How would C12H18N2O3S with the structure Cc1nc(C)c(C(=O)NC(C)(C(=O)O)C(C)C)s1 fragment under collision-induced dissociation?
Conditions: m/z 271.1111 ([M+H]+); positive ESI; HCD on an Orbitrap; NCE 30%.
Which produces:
strong (>30%): 225.106
medium (5-30%): 86.096 114.037 140.017 157.043 271.111
